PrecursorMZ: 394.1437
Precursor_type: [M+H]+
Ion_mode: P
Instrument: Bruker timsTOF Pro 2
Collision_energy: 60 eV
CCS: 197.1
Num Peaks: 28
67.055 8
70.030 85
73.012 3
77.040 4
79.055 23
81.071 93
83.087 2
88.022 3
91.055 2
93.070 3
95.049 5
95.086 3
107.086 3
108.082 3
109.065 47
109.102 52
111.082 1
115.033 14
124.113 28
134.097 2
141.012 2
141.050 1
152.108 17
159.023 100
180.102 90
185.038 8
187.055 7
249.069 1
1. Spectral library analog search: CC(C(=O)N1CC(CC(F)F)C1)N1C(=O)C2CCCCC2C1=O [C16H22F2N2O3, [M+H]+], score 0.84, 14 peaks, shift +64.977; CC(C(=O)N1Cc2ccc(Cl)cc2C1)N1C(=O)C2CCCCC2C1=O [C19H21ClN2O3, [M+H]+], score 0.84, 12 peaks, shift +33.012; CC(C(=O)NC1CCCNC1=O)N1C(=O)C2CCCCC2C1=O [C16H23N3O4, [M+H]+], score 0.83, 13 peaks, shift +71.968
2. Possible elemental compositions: C18H23N3O5S (+1.5 ppm), C14H30F2NO3PS2 (-2.2 ppm), C13H24ClF4N5S (-3.3 ppm), C19H24FN3OS2 (+4.9 ppm), C11H23ClF3N7OS (+9.9 ppm); 129 CHNOPSFCl formulas within 10 ppm
3. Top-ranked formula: C18H23N3O5S
4. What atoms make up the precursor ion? C18H24N3O5S+
5. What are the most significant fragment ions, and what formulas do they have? 180.102 C10H14NO2+; 124.113 C8H14N+; 109.065 C7H9O+; 81.071 C6H9+; 70.030 C3H4NO+
6. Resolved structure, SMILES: CCOC(=O)c1sc(NC(=O)C(C)N2C(=O)C3CCCCC3C2=O)nc1C
